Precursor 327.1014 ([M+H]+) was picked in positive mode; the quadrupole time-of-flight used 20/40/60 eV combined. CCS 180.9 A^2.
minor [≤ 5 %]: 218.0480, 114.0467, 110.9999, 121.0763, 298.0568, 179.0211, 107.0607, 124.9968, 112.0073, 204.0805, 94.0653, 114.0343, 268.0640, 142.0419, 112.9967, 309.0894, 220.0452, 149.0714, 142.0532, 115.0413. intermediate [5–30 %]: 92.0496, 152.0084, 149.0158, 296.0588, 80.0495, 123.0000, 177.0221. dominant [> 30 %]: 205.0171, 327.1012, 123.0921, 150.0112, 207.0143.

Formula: C17H15ClN4O
Groups: amide, benzene ring, pyridine, pyrazole, aryl chloride
Smiles: n1ccccc1CN(C)C(=O)c1cc(-c2ccc(Cl)cc2)n[nH]1
